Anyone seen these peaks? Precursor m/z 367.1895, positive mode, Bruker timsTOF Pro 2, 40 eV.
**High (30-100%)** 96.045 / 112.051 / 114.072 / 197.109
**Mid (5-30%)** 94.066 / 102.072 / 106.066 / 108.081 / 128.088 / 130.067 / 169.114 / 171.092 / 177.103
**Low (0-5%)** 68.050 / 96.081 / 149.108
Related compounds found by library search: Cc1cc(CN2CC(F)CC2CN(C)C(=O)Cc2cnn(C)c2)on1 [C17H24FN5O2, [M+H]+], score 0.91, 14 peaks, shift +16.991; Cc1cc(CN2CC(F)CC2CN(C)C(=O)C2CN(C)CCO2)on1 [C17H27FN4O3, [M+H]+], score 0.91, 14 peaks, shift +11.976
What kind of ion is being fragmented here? [M+H]+
Formula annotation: C16H23FN6O3
Annotate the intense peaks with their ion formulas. 197.109 C10H14FN2O+; 128.088 C7H11FN+; 114.072 C6H9FN+; 112.051 C4H6N3O+; 96.045 C5H6NO+
Annotated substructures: amide; tertiary amine; pyrrolidine
What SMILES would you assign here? Cc1cc(CN2CC(F)CC2CN(C)C(=O)Cn2ncn(C)c2=O)on1
